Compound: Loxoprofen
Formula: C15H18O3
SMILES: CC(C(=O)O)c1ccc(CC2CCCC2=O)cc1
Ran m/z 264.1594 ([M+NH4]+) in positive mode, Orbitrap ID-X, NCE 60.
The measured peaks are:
91.0539; 85 "C7H7+" / 105.0696; 54 "C8H9+" / 107.0489; 162 "C7H7O+" / 115.0540; 61 "C9H7+" / 117.0696; 1000 "C9H9+" / 118.0774; 111 "C9H10+" / 119.0853; 66 "C9H11+" / 131.0853; 40 "C10H11+" / 155.0853; 83 "C12H11+" / 173.0962; 66 "C12H13O+" / 183.1169; 91 "C14H15+" / 201.1276; 267 "C14H17O+"
